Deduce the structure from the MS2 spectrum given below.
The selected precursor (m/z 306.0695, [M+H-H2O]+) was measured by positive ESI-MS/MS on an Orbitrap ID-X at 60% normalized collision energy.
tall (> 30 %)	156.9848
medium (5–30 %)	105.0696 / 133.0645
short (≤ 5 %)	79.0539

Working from [M+H-H2O]+: M = 306.0695 + 17.0033 = 323.0728 Da.
Elemental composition C16H15ClFNO3 (+1.0 ppm, RDBE 9), picked from 33 formulas within 5 ppm.
Reading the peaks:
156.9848 C7H3ClFO+, loss of C9H11NO
133.0645 C9H9O+, loss of C7H5ClFNO
105.0696 C8H9+, loss of C8H5ClFNO2
79.0539 C6H7+, loss of C10H7ClFNO2
Cleavage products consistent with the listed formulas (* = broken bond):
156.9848 *C(=O)c1c(F)cccc1Cl
133.0645 *CC1(*)CCCc2occc21
Structure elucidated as O=C(NCC1(O)CCCc2occc21)c1c(F)cccc1Cl; its formula is C16H15ClFNO3.
